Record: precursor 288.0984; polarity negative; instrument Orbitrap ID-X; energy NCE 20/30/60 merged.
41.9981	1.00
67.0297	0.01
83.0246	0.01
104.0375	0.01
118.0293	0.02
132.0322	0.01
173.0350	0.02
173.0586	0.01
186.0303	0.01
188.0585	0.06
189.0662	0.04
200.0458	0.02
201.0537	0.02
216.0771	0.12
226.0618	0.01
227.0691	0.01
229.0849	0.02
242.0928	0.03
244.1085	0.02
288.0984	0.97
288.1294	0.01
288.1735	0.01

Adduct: [M-H]-
Neutral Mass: 289.1063
Candidate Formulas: C11H19ClF3NO2 (+0.1 ppm), C14H15N3O4 (-2.0 ppm), C7H21ClN5O3P (-4.8 ppm); 13 CHNOPSFCl formulas within 5 ppm
Formula: C14H15N3O4
Groups: carboxylic acid; methoxy; benzene ring; pyrrolidine
Smiles: COc1cccc(-c2noc(N3CCCC3C(=O)O)n2)c1
